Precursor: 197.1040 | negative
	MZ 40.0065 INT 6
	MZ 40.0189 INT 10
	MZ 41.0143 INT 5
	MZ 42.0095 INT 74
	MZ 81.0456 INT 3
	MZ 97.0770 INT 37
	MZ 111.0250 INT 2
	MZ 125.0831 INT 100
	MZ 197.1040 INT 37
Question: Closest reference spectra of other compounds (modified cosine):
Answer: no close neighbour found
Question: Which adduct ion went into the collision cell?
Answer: [M-H]-
Question: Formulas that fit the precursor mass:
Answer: C8H14N4O2 (-2.0 ppm)
Question: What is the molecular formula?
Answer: C8H14N4O2
Question: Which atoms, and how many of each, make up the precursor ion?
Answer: C8H13N4O2-
Question: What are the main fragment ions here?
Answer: 125.0831 C5H9N4-
Question: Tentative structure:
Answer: CC(C(=O)O)n1nnnc1C(C)(C)C
Question: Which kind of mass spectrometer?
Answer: Orbitrap ID-X, MSn scans merged into one pseudo-MS2
Question: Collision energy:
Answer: merged NCE 15/20/40/60
